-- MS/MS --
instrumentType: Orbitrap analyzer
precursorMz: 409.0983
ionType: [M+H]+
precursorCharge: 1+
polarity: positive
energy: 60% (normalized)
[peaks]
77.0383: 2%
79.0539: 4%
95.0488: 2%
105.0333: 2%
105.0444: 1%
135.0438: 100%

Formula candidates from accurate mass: C19H21ClN2O4S (-0.1 ppm), C11H17ClN8O7 (+0.4 ppm), C17H23ClFO6P (+1.3 ppm); 113 CHNOPSFCl formulas within 5 ppm. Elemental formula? C19H21ClN2O4S. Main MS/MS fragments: 135.0438 C8H7O2+, 79.0539 C6H7+. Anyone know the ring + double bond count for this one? 10. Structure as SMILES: O=S(=O)(Cc1ccccc1Cl)N1CCN(Cc2ccc3c(c2)OCO3)CC1.
